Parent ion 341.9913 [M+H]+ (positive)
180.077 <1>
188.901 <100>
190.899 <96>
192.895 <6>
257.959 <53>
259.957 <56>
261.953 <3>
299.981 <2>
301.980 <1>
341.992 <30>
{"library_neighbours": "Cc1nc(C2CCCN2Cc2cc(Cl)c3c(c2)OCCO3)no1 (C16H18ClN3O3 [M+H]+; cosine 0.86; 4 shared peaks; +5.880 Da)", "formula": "C12H12BrN3O2S", "precursor_ion": "C12H13BrN3O2S+", "fragments": "257.959 C9H9BrNOS+, 188.901 C5H2BrOS+", "smiles": "Cc1nc(C2CCCN2C(=O)c2csc(Br)c2)no1", "instrument": "Bruker timsTOF Pro 2", "collision_energy": "20 eV", "ccs": "165.2"}
